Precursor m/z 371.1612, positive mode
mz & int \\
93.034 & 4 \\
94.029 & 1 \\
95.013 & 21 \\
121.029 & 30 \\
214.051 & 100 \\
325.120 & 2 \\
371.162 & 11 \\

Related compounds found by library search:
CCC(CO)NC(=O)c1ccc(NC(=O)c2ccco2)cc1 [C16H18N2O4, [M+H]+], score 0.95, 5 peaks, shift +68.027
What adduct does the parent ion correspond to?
[M+H]+
Empirical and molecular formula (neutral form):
C20H22N2O5
Deduced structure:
CCOC(=O)C1CCCN(C(=O)c2ccc(NC(=O)c3ccco3)cc2)C1
Identity:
ethyl 1-[4-(furan-2-amido)benzoyl]piperidine-3-carboxylate
Which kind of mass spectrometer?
Bruker timsTOF Pro 2
CE:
stepped 20/40/60 eV
CCS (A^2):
192.0
